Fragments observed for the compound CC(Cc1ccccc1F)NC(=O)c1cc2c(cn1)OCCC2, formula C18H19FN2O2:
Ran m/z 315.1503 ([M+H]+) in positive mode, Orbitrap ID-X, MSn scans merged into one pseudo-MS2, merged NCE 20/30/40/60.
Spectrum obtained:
S, >30%: m/z 152.071
M, 5-30%: m/z 79.054 [C6H7+],161.071 [C9H9N2O+],109.045 [C7H6F+],95.049,77.038 [C6H5+],83.029
